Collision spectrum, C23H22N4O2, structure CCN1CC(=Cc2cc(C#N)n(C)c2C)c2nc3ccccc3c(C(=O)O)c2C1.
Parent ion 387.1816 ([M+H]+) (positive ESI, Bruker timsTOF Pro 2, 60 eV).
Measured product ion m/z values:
m/z 118.0527,16 C7H6N2+ / 133.0763,100 / 167.0732,18 C12H9N+ / 181.0784,20 / 255.0913,19 C18H11N2+ / 256.0981,18 C18H12N2+ / 270.1090,18 / 280.0874,22 C19H10N3+ / 281.0953,30 / 282.1024,58 C19H12N3+ / 295.1105,27 / 296.1174,32 C20H14N3+
